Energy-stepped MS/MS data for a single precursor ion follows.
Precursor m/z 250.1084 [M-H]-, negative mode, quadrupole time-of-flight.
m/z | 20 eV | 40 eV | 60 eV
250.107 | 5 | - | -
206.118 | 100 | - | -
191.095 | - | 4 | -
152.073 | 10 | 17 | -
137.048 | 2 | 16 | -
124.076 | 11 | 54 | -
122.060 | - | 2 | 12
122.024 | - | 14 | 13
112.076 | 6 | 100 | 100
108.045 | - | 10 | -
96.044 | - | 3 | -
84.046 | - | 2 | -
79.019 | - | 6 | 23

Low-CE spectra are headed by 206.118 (C12H16NO2-); high-CE spectra are headed by 112.076 (C6H10NO-).
1. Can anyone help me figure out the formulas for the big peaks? 206.118 C12H16NO2-, 152.073 C8H10NO2-, 137.048 C7H7NO2-, 124.076 C7H10NO-, 122.060 C7H8NO-, 122.024 C6H4NO2-, 112.076 C6H10NO-, 79.019 C5H3O-
2. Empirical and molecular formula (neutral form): C13H17NO4
3. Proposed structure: C(=O)(O)c1cc(CN(C)C(=O)C2CC2C)oc1C
